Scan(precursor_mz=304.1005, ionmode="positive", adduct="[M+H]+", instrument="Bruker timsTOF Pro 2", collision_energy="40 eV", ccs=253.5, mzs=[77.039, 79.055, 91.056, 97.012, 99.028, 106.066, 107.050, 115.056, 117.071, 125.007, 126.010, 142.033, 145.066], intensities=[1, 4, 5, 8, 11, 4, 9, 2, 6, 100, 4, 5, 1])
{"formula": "C16H17NO3S", "smiles": "Cc1cscc1C(=O)NC(c1ccccc1)C(C)C(=O)O", "name": "2-methyl-3-[(4-methylthiophen-3-yl)formamido]-3-phenylpropanoic acid"}
